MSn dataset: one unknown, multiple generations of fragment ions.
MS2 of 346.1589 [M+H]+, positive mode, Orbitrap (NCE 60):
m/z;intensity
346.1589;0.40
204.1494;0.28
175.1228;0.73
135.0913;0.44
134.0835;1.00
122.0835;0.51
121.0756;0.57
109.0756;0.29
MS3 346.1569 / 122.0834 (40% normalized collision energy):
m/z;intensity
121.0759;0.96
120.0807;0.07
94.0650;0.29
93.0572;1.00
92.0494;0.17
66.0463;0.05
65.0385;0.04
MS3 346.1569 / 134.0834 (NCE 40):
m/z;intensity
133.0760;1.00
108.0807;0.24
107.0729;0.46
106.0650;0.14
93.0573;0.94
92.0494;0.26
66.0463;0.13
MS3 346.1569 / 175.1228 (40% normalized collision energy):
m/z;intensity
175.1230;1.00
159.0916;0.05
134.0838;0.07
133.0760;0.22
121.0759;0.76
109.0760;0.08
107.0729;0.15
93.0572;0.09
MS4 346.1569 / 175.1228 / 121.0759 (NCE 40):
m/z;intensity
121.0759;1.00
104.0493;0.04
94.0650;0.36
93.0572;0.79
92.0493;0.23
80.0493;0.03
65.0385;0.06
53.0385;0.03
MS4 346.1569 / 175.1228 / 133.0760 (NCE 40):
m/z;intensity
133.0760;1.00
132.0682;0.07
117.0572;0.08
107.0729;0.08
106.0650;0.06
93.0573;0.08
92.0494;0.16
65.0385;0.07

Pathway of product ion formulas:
C18H24N3O2S+, minus C11H14NO2S gives C7H10N2+
C18H24N3O2S+, minus C10H14NO2S gives C8H10N2+
C18H24N3O2S+, minus C7H9NO2S gives C11H15N2+, minus C4H6 gives C7H9N2+
C18H24N3O2S+, minus C7H9NO2S gives C11H15N2+, minus C3H6 gives C8H9N2+
Chemical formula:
C18H23N3O2S
Top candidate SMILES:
Cc1cc(N2CCC(CNS(=O)(=O)c3ccccc3)CC2)ccn1
